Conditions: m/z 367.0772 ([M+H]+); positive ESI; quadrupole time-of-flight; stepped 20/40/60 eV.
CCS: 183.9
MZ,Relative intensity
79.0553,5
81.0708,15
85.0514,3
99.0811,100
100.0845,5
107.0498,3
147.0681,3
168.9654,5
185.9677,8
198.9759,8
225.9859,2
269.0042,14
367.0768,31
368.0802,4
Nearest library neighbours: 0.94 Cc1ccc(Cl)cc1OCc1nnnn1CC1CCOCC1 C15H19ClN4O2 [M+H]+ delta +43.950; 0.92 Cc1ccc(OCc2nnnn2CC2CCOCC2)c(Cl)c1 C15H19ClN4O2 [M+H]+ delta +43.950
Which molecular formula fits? C15H19BrN4O2
Connectivity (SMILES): Cc1cc(Br)ccc1OCc1nnnn1CC1CCOCC1
